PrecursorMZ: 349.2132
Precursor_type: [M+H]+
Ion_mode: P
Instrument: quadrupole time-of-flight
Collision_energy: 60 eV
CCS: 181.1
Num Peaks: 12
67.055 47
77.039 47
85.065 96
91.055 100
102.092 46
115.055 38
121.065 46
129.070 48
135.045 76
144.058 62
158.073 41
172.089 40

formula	C19H28N2O4
fragments	144.058 C10H8O+, 129.070 C10H9+, 121.065 C8H9O+, 102.092 C5H12NO+, 91.055 C7H7+, 85.065 C5H9O+, 77.039 C6H5+, 67.055 C5H7+
smiles	COc1ccccc1C1(CNC(=O)NCC2CCCO2)CCOCC1
